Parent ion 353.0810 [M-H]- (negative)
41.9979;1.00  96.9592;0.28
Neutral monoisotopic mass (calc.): 354.0884
Which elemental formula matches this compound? C18H15ClN4O2
Notable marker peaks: 41.9979 = cyanate
Connectivity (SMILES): O=C(NCCNC(=O)c1cccnc1Cl)c1ccc2ccccc2n1
Instrument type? Orbitrap ID-X
Collision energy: 60% (normalized)
